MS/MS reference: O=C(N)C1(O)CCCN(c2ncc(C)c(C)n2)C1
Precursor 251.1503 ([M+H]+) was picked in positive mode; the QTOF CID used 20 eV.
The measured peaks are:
strong (>30%): 251.1513 [C12H19N4O2+] 206.1294 [C11H16N3O+]
medium (5-30%): 190.1347 [C11H16N3+] 233.1408 [C12H17N4O+] 216.1141 [C12H14N3O+]
weak (<5%): 136.0881 [C7H10N3+]
Collision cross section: 153.5
